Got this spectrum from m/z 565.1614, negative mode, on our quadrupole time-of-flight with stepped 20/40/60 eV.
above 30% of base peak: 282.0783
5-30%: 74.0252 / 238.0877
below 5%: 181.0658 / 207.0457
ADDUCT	[2M-H]-
FORMULA	C16H13NO4
NAME	2-(2-{naphtho[2,1-b]furan-2-yl}acetamido)acetic acid
SMILES	OC(=O)CNC(=O)Cc1cc2c(ccc3ccccc32)o1
